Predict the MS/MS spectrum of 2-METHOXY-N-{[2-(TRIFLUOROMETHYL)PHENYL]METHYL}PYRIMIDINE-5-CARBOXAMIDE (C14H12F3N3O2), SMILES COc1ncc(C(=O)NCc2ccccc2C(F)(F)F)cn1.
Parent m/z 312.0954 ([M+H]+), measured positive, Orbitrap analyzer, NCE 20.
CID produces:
136.055:3 137.034:3 139.050:11 312.095:100
